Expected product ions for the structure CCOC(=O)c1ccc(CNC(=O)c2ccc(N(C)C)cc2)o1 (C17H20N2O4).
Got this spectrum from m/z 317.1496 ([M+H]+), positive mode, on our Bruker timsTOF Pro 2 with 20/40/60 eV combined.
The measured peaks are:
> 69.034 / 2.1 C4H5O+
> 77.039 / 2.5 C6H5+
> 79.018 / 12.5 C5H3O+
> 91.055 / 2.0 C7H7+
> 97.029 / 11.0 C5H5O2+
> 105.058 / 2.9 C7H7N+
> 120.082 / 5.4 C8H10N+
> 122.097 / 3.4 C8H12N+
> 125.024 / 29.3 C6H5O3+
> 148.077 / 100.0 C9H10NO+
> 153.056 / 19.1 C8H9O3+
> 271.108 / 13.0 C15H15N2O3+
> 317.150 / 6.1 C17H21N2O4+
CCS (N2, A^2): 181.4
